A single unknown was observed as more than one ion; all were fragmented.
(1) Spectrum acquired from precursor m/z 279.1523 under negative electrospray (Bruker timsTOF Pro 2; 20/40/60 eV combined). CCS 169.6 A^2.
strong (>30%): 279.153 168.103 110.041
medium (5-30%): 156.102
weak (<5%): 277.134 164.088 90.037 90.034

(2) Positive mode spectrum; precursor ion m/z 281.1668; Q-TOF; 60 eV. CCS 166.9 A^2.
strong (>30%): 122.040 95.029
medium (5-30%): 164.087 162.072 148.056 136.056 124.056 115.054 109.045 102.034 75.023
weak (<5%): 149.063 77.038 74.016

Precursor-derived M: 280.1596 from 279.1523 as [M-H]-; 280.1595 from 281.1668 as [M+H]+.
Formula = C15H21FN2O2
Fragments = from the [M+H]+ precursor, 164.087 C10H11FN+, 162.072 C10H9FN+, 122.040 C7H5FN+, 102.034 C7H4N+, 95.029 C6H4F+
Smiles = CC(C)(CO)NC(=O)C1CCN(c2ccccc2F)C1
